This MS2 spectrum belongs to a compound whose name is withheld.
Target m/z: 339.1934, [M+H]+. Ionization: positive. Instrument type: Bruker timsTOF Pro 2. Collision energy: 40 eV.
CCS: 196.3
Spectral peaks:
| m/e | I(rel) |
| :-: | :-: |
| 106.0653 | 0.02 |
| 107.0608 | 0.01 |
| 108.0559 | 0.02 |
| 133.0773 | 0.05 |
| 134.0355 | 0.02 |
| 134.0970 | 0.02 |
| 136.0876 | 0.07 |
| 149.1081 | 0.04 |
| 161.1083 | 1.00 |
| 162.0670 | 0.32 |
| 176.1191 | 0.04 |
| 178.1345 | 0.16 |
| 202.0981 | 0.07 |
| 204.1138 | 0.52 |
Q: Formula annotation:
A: C18H22N6O
Q: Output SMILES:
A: O=C(NCc1ccc(N2CCCC2)nc1)Nc1cnc(C2CC2)nc1
